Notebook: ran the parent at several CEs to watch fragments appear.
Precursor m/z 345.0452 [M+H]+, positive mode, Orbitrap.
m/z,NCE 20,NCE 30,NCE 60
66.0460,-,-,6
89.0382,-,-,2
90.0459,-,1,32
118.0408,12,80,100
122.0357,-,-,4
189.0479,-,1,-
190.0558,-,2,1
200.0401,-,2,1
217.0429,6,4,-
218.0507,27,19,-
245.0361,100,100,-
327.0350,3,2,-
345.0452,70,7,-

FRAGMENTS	245.0361 C14H10ClO2+, 218.0507 C11H10N2OS+, 90.0459 C7H6+
FORMULA	C17H13ClN2O2S
SMILES	O=C(Nc1nccs1)c1ccc(COc2ccc(Cl)cc2)cc1
NAME	4-[(4-chlorophenoxy)methyl]-N-(1,3-thiazol-2-yl)benzamide
